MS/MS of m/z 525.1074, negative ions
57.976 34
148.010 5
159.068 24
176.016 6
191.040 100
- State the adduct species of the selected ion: [M+Cl]-
- Theoretical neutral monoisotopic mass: 490.1387
- Possible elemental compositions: C17H24FN6O8P (+0.6 ppm), C12H27F4N6O6PS (-1.3 ppm), C25H20F2N6OS (-1.5 ppm), C16H28F6N2O4S2 (-3.0 ppm); 225 CHNOPSFCl formulas within 5 ppm
- Which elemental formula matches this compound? C25H20F2N6OS
- Fragment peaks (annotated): 191.040 C8H7N4S-, 159.068 C8H7N4-, 57.976 CNS-
- Enter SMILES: Cn1c(SCC(=O)N2N=C(c3ccc(F)cc3)CC2c2ccc(F)cc2)nnc1-c1ccncc1
- Instrument: Orbitrap ID-X, MSn scans merged into one pseudo-MS2
- Collision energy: NCE 15/20/40/60 merged
